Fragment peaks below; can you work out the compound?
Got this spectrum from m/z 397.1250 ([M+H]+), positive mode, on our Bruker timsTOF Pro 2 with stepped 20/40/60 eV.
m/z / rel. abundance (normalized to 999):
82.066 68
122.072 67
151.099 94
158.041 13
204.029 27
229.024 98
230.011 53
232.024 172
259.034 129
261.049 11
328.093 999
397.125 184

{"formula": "C19H17FN6OS", "smiles": "O=c1[nH]c(CN2CCCC2c2ncn[nH]2)nc2cc(-c3ccc(F)cc3)sc12"}
